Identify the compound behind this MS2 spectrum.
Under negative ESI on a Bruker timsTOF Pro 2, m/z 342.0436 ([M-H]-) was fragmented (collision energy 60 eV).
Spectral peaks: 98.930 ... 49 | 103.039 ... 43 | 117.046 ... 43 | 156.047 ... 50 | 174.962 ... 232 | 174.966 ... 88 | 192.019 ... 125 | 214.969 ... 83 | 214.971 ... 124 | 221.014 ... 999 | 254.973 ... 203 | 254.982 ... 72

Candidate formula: C12H14ClN5O3S
Structure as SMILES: CN(C)C(=O)Cn1cnc(NS(=O)(=O)c2ccccc2Cl)n1
Best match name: 2-[3-(2-chlorobenzenesulfonamido)-1H-1,2,4-triazol-1-yl]-N,N-dimethylacetamide
